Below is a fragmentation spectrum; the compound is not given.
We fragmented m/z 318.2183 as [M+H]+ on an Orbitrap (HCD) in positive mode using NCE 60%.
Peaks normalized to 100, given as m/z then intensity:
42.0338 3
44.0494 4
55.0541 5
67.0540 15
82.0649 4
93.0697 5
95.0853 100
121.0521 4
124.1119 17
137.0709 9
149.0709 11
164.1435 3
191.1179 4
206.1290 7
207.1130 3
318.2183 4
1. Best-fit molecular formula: C18H27N3O2
2. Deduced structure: O=c1ccc(C2CC2)nn1CC1CN(CC2(O)CCCCC2)C1
